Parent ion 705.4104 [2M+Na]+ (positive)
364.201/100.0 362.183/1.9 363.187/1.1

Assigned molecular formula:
C20H27N3O2
MS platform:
Bruker timsTOF Pro 2
CE:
60 eV
Collision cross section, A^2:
264.4
